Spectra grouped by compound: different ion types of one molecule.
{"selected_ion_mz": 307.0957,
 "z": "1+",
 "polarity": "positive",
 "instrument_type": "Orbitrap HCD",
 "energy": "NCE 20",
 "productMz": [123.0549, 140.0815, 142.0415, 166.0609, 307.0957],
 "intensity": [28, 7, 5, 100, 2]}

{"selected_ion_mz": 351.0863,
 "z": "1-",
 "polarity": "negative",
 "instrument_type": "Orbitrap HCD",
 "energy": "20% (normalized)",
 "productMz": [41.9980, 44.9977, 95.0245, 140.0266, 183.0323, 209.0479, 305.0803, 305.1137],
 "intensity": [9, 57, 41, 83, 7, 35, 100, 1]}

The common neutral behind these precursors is 306.0884 from 307.0957 as [M+H]+, 306.0881 from 351.0863 as [M+HCOO]-.
Assigned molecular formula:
C14H15ClN4O2
Which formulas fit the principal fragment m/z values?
from the [M+H]+ precursor, 166.0609 C7H8N3O2+; 142.0415 C7H9ClN+; 140.0815 C6H10N3O+; 123.0549 C6H7N2O+
SMILES:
Cc1c(Cl)cccc1NC(=O)NCCn1ncccc1=O
